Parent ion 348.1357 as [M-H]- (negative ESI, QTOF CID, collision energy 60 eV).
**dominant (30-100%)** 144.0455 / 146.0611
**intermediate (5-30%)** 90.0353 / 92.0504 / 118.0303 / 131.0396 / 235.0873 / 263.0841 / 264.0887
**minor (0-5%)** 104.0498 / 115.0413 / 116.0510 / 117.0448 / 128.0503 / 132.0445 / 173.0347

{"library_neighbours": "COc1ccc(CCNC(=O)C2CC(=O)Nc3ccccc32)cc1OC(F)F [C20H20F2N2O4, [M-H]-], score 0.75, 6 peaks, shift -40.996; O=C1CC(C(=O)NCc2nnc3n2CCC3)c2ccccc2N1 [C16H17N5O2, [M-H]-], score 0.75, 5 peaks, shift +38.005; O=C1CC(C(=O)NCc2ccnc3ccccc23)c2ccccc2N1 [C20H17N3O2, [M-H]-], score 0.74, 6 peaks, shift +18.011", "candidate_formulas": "C20H19N3O3 (+1.0 ppm), C13H24N3O6P (+7.7 ppm), C16H15N9O (+8.7 ppm), C17H29Cl2NS (+9.2 ppm), C16H23N5S2 (+10.0 ppm); 65 CHNOPSFCl formulas within 10 ppm", "formula": "C20H19N3O3", "precursor_ion": "C20H18N3O3-", "fragments": "263.0841 C16H11N2O2-, 146.0611 C9H8NO-, 144.0455 C9H6NO-, 118.0303 C7H4NO-, 90.0353 C6H4N-", "smiles": "O=C1CCc2cc(C(=O)Nc3cccc(C(=O)NC4CC4)c3)ccc2N1"}
